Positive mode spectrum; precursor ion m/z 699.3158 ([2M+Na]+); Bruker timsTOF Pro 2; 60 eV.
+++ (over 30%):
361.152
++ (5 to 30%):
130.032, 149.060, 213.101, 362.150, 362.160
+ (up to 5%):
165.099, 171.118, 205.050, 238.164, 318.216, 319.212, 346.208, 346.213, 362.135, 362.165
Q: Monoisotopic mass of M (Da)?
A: 338.1630
Q: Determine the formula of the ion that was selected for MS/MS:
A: C40H44N4NaO6+
Q: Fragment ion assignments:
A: 361.152 C20H22N2NaO3+; 213.101 C13H13N2O+
Q: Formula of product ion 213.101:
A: C13H13N2O+
Q: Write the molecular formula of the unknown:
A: C20H22N2O3
Q: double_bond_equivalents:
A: 11
Q: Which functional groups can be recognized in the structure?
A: amide; benzene ring
Q: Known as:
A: N1-(oxolan-3-yl)-N1-(2-phenylethyl)benzene-1,4-dicarboxamide
Q: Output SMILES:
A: NC(=O)c1ccc(C(=O)N(CCc2ccccc2)C2CCOC2)cc1
